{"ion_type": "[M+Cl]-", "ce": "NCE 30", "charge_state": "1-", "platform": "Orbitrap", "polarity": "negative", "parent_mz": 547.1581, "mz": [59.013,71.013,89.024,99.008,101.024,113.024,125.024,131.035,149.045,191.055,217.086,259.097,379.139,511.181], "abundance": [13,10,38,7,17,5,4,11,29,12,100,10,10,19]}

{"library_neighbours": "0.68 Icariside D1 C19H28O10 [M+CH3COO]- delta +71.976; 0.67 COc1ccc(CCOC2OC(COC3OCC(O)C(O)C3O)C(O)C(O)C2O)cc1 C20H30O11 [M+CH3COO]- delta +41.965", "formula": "C24H32O12", "fragments": "511.181 C24H31O12-; 217.086 C13H13O3-; 191.055 C7H11O6-; 149.045 C5H9O5-; 131.035 C5H7O4-; 101.024 C4H5O3-; 89.024 C3H5O3-; 59.013 C2H3O2-", "class": "Organooxygen compounds / Carbohydrates and carbohydrate conjugates", "smiles": "C=C(COC1OC(COC2OCC(O)(CO)C2O)C(O)C(O)C1O)C1Cc2cc(C(C)=O)ccc2O1"}
